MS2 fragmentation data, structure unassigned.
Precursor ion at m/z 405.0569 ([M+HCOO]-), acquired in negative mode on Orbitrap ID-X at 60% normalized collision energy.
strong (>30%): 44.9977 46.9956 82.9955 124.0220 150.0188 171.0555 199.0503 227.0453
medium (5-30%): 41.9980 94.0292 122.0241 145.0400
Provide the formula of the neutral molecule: C17H16N2O3S2. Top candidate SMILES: CSc1ncccc1C(=O)NCC(O)(c1ccoc1)c1cccs1.
